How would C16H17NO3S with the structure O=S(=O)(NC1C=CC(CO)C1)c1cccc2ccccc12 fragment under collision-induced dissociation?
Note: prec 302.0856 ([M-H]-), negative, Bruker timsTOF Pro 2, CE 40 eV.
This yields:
79.982 ... 0.023
127.055 ... 0.066
142.066 ... 1.000
143.050 ... 0.032
191.016 ... 0.021
206.029 ... 0.760
